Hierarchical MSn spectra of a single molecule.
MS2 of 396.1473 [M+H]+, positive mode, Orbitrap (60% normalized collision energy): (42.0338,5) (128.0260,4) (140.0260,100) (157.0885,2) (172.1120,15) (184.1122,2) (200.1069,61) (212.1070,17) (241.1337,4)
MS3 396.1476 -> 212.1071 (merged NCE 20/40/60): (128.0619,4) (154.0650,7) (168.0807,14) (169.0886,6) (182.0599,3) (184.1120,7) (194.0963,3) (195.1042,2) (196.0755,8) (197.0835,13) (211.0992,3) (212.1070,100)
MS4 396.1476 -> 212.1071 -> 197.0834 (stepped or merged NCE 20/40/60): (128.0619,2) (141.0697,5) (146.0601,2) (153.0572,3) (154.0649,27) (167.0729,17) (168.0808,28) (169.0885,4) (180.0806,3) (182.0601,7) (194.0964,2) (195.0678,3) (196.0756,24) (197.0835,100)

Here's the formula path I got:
C22H23ClN3O2+ -(C8H9ClN2O)-> C14H14NO+ -(CH3)-> C13H11NO+
{"formula": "C22H22ClN3O2", "smiles": "Cc1ccc2c(c1)c(=O)c1c(n2C)CCN(CC(=O)Nc2ccccc2Cl)C1", "name": "N-(2-CHLOROPHENYL)-2-{5,8-DIMETHYL-10-OXO-1H,2H,3H,4H,5H,10H-BENZO[B]1,6-NAPHTHYRIDIN-2-YL}ACETAMIDE"}
